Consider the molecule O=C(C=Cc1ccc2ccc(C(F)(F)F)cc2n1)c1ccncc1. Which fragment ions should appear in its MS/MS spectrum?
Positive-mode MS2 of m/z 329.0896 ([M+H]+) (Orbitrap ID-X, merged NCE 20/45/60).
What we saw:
strong (>30%): 80.049 329.090
medium (5-30%): 79.042 104.050 117.057 222.053 231.092 232.100 274.084 280.081 281.089 285.077 286.072 299.080 300.088 301.095
